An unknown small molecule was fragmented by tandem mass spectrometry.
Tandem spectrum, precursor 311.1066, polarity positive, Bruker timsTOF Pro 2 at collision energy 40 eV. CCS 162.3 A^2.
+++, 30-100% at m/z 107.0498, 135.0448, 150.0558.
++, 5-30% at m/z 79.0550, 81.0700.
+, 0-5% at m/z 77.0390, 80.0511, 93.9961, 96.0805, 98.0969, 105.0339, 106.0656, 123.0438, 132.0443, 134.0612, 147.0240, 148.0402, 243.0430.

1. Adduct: [M+H]+
2. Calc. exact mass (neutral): 310.0987
3. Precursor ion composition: C14H19N2O4S+
4. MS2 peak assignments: 150.0558 C8H8NO2+, 135.0448 C8H7O2+, 107.0498 C7H7O+
5. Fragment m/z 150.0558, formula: C8H8NO2+
6. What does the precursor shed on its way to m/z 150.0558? C6H11NO2S
7. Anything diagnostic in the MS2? 105.0339 = benzoyl; 77.0390 = phenyl
8. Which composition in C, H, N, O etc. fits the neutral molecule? C14H18N2O4S
9. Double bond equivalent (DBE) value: 7
10. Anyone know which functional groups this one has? carboxylic acid; sulfonamide; benzene ring; piperidine; pyrrolidine
11. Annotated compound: 4-[({2-azabicyclo[2.2.1]heptane-2-sulfonyl}amino)methyl]benzoic acid
12. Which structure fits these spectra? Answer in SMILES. O=C(O)c1ccc(CNS(=O)(=O)N2CC3CCC2C3)cc1
